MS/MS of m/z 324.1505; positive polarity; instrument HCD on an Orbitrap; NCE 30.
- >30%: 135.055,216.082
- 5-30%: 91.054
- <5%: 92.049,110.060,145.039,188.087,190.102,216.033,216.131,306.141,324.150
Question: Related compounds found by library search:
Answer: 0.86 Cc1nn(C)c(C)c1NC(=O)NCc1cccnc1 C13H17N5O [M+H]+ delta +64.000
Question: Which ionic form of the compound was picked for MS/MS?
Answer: [M+H]+
Question: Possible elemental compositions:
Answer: C19H18FN3O (-0.5 ppm), C15H27Cl2NO2 (+4.1 ppm), C12H15F2N9 (+4.3 ppm), C14H27ClNO3P (+4.7 ppm), C8H21ClF3N7O (-4.9 ppm); 19 CHNOPSFCl formulas within 5 ppm
Question: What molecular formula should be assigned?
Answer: C19H18FN3O
Question: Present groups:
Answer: amide, benzene ring, pyridine, aryl fluoride
Question: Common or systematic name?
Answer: 1-ETHYL-4-(4-FLUOROPHENYL)-N-[(PYRIDIN-2-YL)METHYL]-1H-PYRROLE-2-CARBOXAMIDE
Question: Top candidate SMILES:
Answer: CCn1cc(-c2ccc(F)cc2)cc1C(=O)NCc1ccccn1
